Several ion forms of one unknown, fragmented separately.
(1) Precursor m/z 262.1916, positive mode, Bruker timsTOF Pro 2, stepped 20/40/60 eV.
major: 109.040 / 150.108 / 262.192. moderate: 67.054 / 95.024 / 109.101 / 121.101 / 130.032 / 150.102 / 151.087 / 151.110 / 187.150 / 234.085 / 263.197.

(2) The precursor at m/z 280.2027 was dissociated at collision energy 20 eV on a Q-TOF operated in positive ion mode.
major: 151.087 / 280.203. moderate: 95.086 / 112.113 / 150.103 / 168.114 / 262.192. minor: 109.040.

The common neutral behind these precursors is 279.1949 from 262.1916 as [M+H-H2O]+, 279.1954 from 280.2027 as [M+H]+.
Question: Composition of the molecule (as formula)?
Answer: C15H25N3O2
Question: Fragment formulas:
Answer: from the [M+H-H2O]+ precursor, 151.087 C8H11N2O+, 150.102 C8H12N3+, 109.040 C5H5N2O+, 67.054 C5H7+
Question: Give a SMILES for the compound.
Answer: Cc1cc(C(=O)NCC2(CCO)CCC2)nn1C(C)C
